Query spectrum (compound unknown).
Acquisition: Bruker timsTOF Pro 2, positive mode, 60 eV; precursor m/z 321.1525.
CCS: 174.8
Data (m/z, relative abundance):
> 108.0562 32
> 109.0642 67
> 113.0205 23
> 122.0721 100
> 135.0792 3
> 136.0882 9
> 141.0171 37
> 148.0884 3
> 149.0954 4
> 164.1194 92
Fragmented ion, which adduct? [M+H]+
Which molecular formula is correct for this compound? C16H18F2N4O
Structural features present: amide; benzene ring; aryl fluoride
Tentative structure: O=C(NCCc1nnc2n1CCCCC2)c1cc(F)ccc1F
